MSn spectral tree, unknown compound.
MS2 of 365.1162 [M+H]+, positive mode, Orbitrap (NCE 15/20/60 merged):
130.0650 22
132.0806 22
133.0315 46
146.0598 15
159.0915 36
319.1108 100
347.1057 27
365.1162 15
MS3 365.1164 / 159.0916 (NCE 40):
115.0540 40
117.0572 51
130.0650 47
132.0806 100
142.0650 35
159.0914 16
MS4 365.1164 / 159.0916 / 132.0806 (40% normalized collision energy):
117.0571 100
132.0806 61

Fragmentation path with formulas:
C17H21N2O5S+, minus C7H10O5S gives C10H11N2+, minus CHN gives C9H10N+
Formula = C17H20N2O5S
Smiles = O=C(CC1CCS(=O)(=O)C1)NC(Cc1c[nH]c2ccccc12)C(=O)O
